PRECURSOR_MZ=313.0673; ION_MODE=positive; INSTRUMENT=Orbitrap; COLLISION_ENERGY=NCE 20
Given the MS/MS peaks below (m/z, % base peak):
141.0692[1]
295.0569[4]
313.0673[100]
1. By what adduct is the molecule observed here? [M+H]+
2. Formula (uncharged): C13H16N2O3S2
3. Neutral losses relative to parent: H2O (water) to 295.0569
4. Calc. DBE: 7
5. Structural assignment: CS(=O)(=O)c1cccc2sc(N3CCCC(O)C3)nc12
